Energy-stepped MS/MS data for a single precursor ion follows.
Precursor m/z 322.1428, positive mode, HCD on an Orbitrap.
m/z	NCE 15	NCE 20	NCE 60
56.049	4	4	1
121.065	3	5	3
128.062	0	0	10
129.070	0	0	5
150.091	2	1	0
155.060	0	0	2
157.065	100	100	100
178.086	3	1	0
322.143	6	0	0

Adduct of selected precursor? [M+H]+. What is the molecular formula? C20H19NO3. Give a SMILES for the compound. CC(Oc1ccccc1)C(=O)NCc1ccc(-c2ccoc2)cc1.
